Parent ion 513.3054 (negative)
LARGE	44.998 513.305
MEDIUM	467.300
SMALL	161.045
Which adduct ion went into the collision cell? [M+HCOO]-. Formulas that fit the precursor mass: C25H47F3S2 (+0.1 ppm), C23H36N10O (-0.3 ppm), C30H44O2S (+2.1 ppm), C26H44O7 (-3.2 ppm); 37 CHNOPSFCl formulas within 5 ppm. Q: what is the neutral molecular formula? C26H44O7. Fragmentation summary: 467.300 C26H43O7-, 161.045 C6H9O5-, 44.998 CHO2-. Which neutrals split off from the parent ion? CH2O2 (formic acid from the adduct) to 467.300. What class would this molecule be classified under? Prenol lipids / Terpene glycosides. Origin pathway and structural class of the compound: Terpenoids > Diterpenoids. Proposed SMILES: CC1(O)CC23CCC4C(C)(C)C(OC5OC(CO)C(O)C(O)C5O)CCC4(C)C2CCC1C3. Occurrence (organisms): Smallanthus macvaughii. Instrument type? Orbitrap ID-X. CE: NCE 20.
